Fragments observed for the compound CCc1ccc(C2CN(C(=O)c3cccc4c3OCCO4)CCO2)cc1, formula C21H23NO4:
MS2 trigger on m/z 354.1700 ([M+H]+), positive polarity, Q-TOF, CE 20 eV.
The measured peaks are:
S (over 30%) | 163.0396 / 354.1700
M (5 to 30%) | 267.1387 / 336.1604
W (up to 5%) | 133.0658 / 174.1286 / 218.1186 / 248.0925 / 281.1180
